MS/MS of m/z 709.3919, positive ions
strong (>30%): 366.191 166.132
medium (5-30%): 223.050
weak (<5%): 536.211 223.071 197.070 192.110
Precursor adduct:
[2M+Na]+
Neutral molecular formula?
C18H25N5O2
SMILES:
CN1CCN(C)C(CNC(=O)NCc2coc(-c3ccccc3)n2)C1
Which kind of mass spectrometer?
Bruker timsTOF Pro 2
Which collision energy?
40 eV
